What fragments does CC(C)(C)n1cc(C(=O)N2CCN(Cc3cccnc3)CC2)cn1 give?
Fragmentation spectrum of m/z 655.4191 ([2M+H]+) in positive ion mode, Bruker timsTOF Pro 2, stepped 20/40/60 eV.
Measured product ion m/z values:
[
productMz=328.2137, intensity=100
productMz=151.0868, intensity=25
productMz=95.0239, intensity=19
productMz=94.0655, intensity=8
productMz=272.1514, intensity=8
productMz=235.1535, intensity=4
]
